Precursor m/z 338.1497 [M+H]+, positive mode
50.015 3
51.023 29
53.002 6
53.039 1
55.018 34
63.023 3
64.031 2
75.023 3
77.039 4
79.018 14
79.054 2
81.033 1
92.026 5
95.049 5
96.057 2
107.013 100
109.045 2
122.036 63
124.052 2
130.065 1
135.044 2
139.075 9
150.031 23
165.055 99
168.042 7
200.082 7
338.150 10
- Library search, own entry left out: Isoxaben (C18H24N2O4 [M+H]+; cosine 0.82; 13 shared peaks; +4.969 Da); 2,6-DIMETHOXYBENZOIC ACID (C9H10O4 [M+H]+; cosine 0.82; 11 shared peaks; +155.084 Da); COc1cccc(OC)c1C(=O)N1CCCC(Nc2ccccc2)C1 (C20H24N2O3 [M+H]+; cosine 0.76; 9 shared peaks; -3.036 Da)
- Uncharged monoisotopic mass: 337.1426
- Which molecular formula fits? C19H19N3O3
- The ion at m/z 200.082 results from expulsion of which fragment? C8H10O2
- Which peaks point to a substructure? 77.039 = phenyl
- Assigned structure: COc1cccc(OC)c1C(=O)Nc1cnn(-c2ccccc2)c1C
- Instrument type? Orbitrap ID-X, MSn scans merged into one pseudo-MS2
- CE: NCE 20/30/40/60 merged
